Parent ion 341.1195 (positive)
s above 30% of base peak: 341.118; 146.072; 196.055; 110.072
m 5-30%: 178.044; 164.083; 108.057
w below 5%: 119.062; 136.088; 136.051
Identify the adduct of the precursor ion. [M+H]+. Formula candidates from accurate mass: C18H22F2S2 (-2.6 ppm), C16H16N6OS (+4.7 ppm), C13H20N6OS2 (-5.2 ppm); 80 CHNOPSFCl formulas within 10 ppm. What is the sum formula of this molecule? C16H16N6OS. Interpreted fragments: 196.055 C8H10N3OS+; 178.044 C8H8N3S+; 164.083 C8H10N3O+; 146.072 C8H8N3+; 136.088 C7H10N3+; 119.062 C7H7N2+; 110.072 C5H8N3+; 108.057 C5H6N3+. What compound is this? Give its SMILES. Cn1cc(N2CCC(Sc3ncn(-c4ccccc4)n3)C2=O)cn1. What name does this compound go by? 1-(1-methyl-1H-pyrazol-4-yl)-3-[(1-phenyl-1H-1,2,4-triazol-3-yl)sulfanyl]pyrrolidin-2-one. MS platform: Bruker timsTOF Pro 2. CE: 20/40/60 eV combined. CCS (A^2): 182.2.
